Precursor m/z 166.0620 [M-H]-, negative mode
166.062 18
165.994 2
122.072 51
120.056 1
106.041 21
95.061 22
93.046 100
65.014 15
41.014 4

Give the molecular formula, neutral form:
C7H9N3O2
Annotate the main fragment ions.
122.072 C6H8N3-, 106.041 C5H4N3-, 95.061 C5H7N2-, 93.046 C5H5N2-
Compound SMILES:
Cc1cc(NCC(=O)O)ncn1
Which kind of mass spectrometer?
Orbitrap ID-X, MSn scans merged into one pseudo-MS2
Collision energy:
NCE 20/30/40/60 merged
